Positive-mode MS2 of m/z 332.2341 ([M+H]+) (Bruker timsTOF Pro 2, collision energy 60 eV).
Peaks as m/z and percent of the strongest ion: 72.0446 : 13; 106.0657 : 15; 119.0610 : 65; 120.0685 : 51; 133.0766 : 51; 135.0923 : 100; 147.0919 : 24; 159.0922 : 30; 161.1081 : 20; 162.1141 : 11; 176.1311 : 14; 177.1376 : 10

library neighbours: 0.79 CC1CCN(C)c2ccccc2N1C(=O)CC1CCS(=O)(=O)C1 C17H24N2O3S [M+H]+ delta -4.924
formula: C19H29N3O2
precursor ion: C19H30N3O2+
fragments: 159.0922 C10H11N2+; 135.0923 C8H11N2+; 133.0766 C8H9N2+; 120.0685 C7H8N2+; 119.0610 C7H7N2+
smiles: CC1CCN(C)c2ccccc2N1C(=O)CCNC(=O)C(C)(C)C
